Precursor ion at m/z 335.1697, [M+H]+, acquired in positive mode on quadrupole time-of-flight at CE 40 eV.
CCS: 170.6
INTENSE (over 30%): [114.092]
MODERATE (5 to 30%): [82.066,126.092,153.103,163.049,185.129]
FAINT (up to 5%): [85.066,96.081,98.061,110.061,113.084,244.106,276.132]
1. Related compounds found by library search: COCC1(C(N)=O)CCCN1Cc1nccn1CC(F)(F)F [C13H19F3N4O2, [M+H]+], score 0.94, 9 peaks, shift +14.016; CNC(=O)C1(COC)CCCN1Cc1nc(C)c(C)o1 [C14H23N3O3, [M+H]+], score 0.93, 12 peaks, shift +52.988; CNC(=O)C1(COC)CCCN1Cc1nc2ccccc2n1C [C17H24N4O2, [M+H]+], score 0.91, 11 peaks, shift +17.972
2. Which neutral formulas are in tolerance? C14H21F3N4O2 (+2.3 ppm), C12H18N10O2 (+3.0 ppm), C9H19F5N8 (-8.6 ppm), C12H20F6N4 (+9.6 ppm); 38 CHNOPSFCl formulas within 10 ppm
3. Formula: C14H21F3N4O2
4. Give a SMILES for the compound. CNC(=O)C1(COC)CCCN1Cc1nccn1CC(F)(F)F
